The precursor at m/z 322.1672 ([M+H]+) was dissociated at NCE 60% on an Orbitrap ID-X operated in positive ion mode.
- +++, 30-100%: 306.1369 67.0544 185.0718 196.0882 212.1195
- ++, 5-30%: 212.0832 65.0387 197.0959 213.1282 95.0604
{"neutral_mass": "321.1590", "precursor_ion": "C18H20N5O+", "fragments": "306.1369 C17H16N5O+; 185.0718 C11H9N2O+; 67.0544 C5H7+", "formula": "C18H19N5O", "rdbe": "12", "groups": "aniline nitrogen; benzene ring; pyrimidine", "smiles": "Cc1ccc(Oc2ccc(Nc3cc(C(C)C)ncn3)cc2)nn1"}
